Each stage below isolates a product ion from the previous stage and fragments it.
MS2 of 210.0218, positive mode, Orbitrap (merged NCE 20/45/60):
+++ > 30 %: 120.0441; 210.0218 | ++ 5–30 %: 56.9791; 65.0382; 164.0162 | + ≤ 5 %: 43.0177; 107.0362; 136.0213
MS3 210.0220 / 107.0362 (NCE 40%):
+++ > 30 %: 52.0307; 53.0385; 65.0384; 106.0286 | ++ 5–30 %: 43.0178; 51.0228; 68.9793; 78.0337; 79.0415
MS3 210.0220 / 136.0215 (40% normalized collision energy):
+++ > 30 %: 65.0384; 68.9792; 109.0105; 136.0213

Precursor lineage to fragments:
C9H8NO3S+, minus C2H2O3 gives C7H6NS+
1. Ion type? [M+H]+
2. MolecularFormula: C9H7NO3S
3. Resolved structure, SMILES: Cc1ccc(-c2nc(C(=O)O)cs2)o1
